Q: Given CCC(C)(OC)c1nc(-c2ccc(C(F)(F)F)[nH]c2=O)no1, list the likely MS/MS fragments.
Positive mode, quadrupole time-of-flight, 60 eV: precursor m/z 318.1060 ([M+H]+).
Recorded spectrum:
87.081 (100, C5H11O+), 114.016 (12), 141.026 (26), 156.037 (2), 184.032 (4)
Collision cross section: 165.8
